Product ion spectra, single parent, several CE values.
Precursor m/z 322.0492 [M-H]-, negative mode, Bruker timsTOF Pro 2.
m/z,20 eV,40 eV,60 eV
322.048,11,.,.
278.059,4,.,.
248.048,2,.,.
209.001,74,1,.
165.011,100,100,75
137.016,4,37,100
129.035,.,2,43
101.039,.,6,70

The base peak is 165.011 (C9H6ClO-) when the collision energy is low and 137.016 (C8H6Cl-) when it is high.
{"formula": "C15H14ClNO5", "smiles": "Cc1c(C(=O)N2CCOCC2C(=O)O)oc2ccc(Cl)cc12"}
